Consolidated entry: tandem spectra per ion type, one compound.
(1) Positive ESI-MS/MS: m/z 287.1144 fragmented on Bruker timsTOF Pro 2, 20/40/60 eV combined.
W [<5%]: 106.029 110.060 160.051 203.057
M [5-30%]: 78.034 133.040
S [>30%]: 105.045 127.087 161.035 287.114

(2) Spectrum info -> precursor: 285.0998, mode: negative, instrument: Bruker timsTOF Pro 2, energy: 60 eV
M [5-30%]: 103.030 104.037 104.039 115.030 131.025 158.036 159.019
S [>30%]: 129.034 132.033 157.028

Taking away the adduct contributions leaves 286.1071 from 287.1144 as [M+H]+; 286.1071 from 285.0998 as [M-H]-.
{"formula": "C14H14N4O3", "fragments": "from the [M+H]+ precursor, 203.057 C9H7N4O2+; 133.040 C7H5N2O+; 127.087 C6H11N2O+; 105.045 C6H5N2+", "smiles": "O=c1[nH]c2cccc(-c3nc(C4CCCOC4)no3)c2[nH]1"}
